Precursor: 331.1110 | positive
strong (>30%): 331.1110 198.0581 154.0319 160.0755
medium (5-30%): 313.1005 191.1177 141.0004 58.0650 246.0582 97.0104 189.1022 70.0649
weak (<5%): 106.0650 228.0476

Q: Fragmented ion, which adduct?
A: [M+H]+
Q: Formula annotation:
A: C17H18N2O3S
Q: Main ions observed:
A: 198.0581 C9H12NO2S+, 160.0755 C10H10NO+, 154.0319 C7H8NOS+
Q: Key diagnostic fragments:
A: 70.0649 = pyrrolinium (proline/pyrrolidine immonium)
Q: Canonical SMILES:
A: CN(Cc1ccsc1C(=O)O)C1CCN(c2ccccc2)C1=O
Q: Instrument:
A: Orbitrap ID-X
Q: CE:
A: NCE 20
